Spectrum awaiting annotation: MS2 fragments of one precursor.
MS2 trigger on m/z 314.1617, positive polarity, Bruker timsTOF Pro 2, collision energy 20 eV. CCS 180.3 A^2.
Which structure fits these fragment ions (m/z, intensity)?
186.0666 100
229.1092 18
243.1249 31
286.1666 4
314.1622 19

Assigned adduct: [M+H]+. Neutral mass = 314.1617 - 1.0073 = 313.1544 Da.
Mass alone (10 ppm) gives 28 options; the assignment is C16H19N5O2, error +1.8 ppm, RDBE 10.
Taking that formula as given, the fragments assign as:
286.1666 C15H20N5O+, loss of carbon monoxide (CO)
243.1249 C13H15N4O+, loss of C3H5NO
229.1092 C12H13N4O+, loss of C4H7NO
186.0666 C10H8N3O+, loss of C6H12N2O
Fragments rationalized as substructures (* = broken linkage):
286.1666 *C(C)N(CCN(*)C)C(=O)c1ccc(-c2ncn(C)n2)cc1
243.1249 *CN(C(=O)c1ccc(-c2ncn(C)n2)cc1)C(*)C
186.0666 *C(=O)c1ccc(-c2ncn(C)n2)cc1
These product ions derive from CC1C(=O)N(C)CCN1C(=O)c1ccc(-c2ncn(C)n2)cc1, molecular formula C16H19N5O2.
